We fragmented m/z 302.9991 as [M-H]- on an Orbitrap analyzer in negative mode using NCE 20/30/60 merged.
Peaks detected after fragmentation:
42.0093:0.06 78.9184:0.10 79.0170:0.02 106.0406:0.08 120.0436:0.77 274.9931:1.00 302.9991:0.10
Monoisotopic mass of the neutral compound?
304.0072
Formula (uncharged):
C11H9BrN6
Major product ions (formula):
78.9184 Br-
Structure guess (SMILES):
n1nnc(-c2cn[nH]c2C)n1-c1ccc(Br)cc1
